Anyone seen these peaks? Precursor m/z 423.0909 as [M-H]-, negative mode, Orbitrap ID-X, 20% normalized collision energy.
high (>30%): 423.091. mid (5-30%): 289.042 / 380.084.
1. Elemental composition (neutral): C21H14F2N4O4
2. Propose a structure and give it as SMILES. COc1ccc(-c2noc(-c3ccc(NC(=O)c4cc(F)cc(F)c4)cc3O)n2)cn1
